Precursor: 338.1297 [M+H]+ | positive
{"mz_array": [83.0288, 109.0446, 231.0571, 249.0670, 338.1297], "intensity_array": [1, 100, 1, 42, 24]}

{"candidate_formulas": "C19H16FN3O2 (-0.7 ppm), C10H18F2N7O2P (-1.0 ppm), C14H16F5N3O (+3.2 ppm); 31 CHNOPSFCl formulas within 5 ppm", "formula": "C19H16FN3O2", "fragments": "109.0446 C7H6F+", "smiles": "CN(C(=O)c1ccc(=O)n(Cc2ccc(F)cc2)n1)c1ccccc1", "instrument": "Orbitrap ID-X", "collision_energy": "NCE 20/30/60 merged"}
